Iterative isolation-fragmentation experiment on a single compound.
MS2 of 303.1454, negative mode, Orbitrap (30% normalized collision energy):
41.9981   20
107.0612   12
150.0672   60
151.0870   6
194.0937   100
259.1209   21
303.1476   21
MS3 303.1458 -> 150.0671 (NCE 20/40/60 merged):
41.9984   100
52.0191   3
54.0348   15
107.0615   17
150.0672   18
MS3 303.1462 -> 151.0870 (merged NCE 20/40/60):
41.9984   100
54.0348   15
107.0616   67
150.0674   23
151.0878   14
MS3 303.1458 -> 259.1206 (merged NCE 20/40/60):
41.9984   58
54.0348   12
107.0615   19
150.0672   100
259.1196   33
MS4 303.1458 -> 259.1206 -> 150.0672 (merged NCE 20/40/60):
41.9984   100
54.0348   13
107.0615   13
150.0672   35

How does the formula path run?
C15H19N4O3- -(C8H11NO2)-> C7H8N3O-
C15H19N4O3- -(C7H8N2O2)-> C8H11N2O-
C15H19N4O3- -(C2H4O)-> C13H15N4O2- -(C6H7NO)-> C7H8N3O-
Question: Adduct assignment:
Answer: [M-H]-
Question: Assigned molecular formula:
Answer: C15H20N4O3
Question: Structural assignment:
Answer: Cc1noc(C)c1CNC(=O)c1n[nH]c2c1CC(C)OC2C
